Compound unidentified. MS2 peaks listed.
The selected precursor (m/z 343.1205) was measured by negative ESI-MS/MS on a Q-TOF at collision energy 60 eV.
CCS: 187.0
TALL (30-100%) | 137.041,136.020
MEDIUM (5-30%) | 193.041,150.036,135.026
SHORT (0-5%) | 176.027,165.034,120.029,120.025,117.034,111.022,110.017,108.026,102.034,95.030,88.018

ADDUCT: [M-H]-
FRAGMENTS: 150.036 C8H5FNO-; 136.020 C7H3FNO-; 135.026 C8H4FO-
FORMULA: C17H17FN4O3
SMILES: Cn1nccc1C1OCCC1NC(=O)Cc1noc2ccc(F)cc12
NAME: 2-(5-fluoro-1,2-benzoxazol-3-yl)-N-[(2S,3S)-2-(1-methyl-1H-pyrazol-5-yl)oxolan-3-yl]acetamide
